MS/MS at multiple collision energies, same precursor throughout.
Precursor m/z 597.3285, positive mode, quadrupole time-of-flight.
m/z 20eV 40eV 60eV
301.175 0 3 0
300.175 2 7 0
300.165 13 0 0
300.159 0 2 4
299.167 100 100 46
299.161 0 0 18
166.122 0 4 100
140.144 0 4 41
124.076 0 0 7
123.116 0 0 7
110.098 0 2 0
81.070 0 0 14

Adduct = [2M+H]+
Fragments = 166.122 C10H16NO+, 140.144 C9H18N+, 81.070 C6H9+
Formula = C14H20F2N4O
Smiles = O=C(Nc1cnn(C(F)F)c1)N1CCC2(CCCC2)CC1
